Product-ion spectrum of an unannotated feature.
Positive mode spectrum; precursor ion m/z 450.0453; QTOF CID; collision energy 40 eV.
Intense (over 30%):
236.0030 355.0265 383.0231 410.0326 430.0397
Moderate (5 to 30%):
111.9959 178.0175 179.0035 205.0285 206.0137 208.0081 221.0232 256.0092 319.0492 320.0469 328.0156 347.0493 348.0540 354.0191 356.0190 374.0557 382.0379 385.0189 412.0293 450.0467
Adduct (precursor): [M+H]+
From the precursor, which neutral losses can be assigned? FH (hydrogen fluoride) to 430.0397
Elemental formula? C18H11Cl2F2N7O
Q: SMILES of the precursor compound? O=C(Nc1ccc(-n2cncn2)c(Cl)c1)c1cnn(-c2ncccc2Cl)c1C(F)F
